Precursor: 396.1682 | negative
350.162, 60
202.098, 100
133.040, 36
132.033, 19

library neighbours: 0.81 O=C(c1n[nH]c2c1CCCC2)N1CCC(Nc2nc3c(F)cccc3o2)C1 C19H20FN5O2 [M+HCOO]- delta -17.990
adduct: [M+HCOO]-
formula: C19H21N5O2
fragments: 350.162 C19H20N5O2-; 202.098 C11H12N3O-; 133.040 C7H5N2O-
smiles: Cc1cncc(CNC(=O)N2CCN(c3nc4ccccc4o3)CC2)c1
instrument: Bruker timsTOF Pro 2
collision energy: stepped 20/40/60 eV
ccs: 277.8
